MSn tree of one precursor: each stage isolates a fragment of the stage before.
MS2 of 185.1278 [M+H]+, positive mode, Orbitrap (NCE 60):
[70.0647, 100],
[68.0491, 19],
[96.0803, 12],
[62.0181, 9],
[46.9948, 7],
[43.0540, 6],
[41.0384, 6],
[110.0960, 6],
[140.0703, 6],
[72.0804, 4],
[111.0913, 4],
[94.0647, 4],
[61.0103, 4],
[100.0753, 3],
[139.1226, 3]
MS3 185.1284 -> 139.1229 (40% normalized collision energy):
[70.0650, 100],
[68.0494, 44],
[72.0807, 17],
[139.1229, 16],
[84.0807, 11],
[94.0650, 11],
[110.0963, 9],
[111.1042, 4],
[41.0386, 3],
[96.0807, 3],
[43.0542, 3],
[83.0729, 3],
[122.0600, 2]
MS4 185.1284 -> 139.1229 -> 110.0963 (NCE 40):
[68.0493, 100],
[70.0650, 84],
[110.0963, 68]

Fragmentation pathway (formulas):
C9H17N2O2+ -(CH2O2)-> C8H15N2+ -(CH3N)-> C7H12N+
Formula: C9H16N2O2
Smiles: O=C(O)C1CCCN1C1CCNC1
